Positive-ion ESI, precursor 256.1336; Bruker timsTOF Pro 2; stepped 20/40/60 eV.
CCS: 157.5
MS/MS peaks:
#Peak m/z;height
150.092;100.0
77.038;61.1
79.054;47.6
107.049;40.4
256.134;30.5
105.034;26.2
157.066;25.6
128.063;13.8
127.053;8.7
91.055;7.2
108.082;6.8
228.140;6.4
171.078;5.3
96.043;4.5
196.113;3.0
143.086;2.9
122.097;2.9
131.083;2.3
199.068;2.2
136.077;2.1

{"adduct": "[M+H]+", "formula": "C16H17NO2", "name": "N-cyclopropyl-3-(5-phenylfuran-2-yl)propanamide", "smiles": "O=C(CCc1ccc(-c2ccccc2)o1)NC1CC1"}
